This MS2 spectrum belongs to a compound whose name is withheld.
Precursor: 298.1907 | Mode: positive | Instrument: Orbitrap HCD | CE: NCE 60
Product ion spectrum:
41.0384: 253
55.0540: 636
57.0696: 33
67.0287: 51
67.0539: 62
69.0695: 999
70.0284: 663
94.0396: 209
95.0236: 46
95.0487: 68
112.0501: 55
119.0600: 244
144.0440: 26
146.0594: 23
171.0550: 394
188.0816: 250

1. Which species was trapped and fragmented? [M+NH4]+
2. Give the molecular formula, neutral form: C18H20N2O
3. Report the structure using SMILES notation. NC(C(=O)N1CCCc2ccccc2C1)c1ccccc1
